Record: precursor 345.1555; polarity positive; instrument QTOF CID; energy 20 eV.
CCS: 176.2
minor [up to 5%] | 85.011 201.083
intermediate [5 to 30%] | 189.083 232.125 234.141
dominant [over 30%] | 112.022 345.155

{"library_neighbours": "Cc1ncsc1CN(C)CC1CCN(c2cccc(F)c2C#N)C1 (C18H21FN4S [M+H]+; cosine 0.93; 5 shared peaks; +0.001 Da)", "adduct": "[M+H]+", "formula": "C18H21FN4S", "smiles": "Cc1ncsc1CN(C)CC1CCN(c2ccc(F)cc2C#N)C1", "name": "5-fluoro-2-[3-({methyl[(4-methyl-1,3-thiazol-5-yl)methyl]amino}methyl)pyrrolidin-1-yl]benzonitrile"}
